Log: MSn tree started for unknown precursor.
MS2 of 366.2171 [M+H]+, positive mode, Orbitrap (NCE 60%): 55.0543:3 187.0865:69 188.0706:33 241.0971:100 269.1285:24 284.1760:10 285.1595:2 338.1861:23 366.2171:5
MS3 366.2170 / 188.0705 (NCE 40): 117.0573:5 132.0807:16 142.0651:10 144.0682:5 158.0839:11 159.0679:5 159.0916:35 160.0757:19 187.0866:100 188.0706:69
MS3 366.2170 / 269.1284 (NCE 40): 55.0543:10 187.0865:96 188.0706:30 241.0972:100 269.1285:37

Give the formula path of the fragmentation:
C22H28N3O2+, minus C6H11N gives C16H17N2O2+
formula	C22H27N3O2
name	N-[5-(AZEPANE-1-CARBONYL)-2-METHYLQUINOLIN-7-YL]CYCLOBUTANECARBOXAMIDE
smiles	C1(C(=O)Nc2cc(C(=O)N3CCCCCC3)c3ccc(C)nc3c2)CCC1
